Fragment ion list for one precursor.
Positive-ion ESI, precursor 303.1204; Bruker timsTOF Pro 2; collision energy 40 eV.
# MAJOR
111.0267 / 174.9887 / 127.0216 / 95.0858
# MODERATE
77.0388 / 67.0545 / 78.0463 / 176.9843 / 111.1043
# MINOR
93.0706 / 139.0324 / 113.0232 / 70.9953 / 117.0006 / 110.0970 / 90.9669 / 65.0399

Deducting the [M+H]+ adduct from the precursor gives 303.1204 - 1.0073 = 302.1131 Da.
Candidate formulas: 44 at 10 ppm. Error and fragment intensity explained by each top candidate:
C11H16F2N6S +2.0 ppm, 83%
C10H15FN6O4 -2.5 ppm, 82%
C13H22N2O2S2 +2.8 ppm, 96%
C15H20F2O2S -6.9 ppm, 75%
Fragment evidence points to C13H22N2O2S2; deviation +2.8 ppm, 4 rings plus double bonds.
Top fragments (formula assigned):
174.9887 C6H7O2S2+, loss of C7H16N2
111.1043 C7H13N+, loss of C6H10NO2S2
111.0267 C6H7S+, loss of C7H16N2O2S
95.0858 C7H11+, loss of C6H12N2O2S2
93.0706 C7H9+, loss of C6H14N2O2S2
78.0463 C6H6+, loss of C7H17N2O2S2
67.0545 C5H7+, loss of C8H16N2O2S2
The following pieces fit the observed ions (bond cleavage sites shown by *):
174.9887 *S(=O)(=O)c1cc(C)sc1C
111.1043 *CC1(N)CCCCC1
111.0267 *c1cc(C)sc1C
95.0858 *CC1(*)CCCCC1
Assigned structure Cc1cc(S(=O)(=O)NCC2(N)CCCCC2)c(C)s1; molecular formula C13H22N2O2S2.
